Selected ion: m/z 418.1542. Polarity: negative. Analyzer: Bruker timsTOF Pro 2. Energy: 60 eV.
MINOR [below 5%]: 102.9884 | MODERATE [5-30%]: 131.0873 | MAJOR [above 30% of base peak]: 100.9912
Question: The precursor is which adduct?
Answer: [M+HCOO]-
Question: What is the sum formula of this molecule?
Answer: C20H24ClN3O2
Question: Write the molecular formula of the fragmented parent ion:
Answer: C21H25ClN3O4-
Question: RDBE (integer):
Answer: 10
Question: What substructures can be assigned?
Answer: amide; alcohol; benzene ring; pyrazole; aryl chloride
Question: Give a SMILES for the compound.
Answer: O=C(Cc1cccc(C2CC2)c1)NC1CC(Cn2cc(Cl)cn2)CC1O
